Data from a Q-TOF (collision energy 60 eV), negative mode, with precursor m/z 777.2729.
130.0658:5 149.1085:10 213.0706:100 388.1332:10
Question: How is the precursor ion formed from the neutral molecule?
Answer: [2M-H]-
Question: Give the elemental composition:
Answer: C19H23N3O4S
Question: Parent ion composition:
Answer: C38H45N6O8S2-
Question: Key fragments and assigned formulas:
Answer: 213.0706 C9H13N2O2S-; 149.1085 C9H13N2-; 130.0658 C9H8N-
Question: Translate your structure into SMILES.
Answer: CCc1nc(S(=O)(=O)N2Cc3ccccc3CC2C(=O)O)cn1CC1CC1
